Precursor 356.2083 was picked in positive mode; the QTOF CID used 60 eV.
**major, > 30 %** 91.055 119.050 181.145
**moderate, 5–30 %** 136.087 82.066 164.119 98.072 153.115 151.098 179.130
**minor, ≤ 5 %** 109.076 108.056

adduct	[M+H]+
formula	C19H25N5O2
smiles	CCn1cnnc1C1CCN(C(=O)CNC(=O)c2ccccc2C)CC1
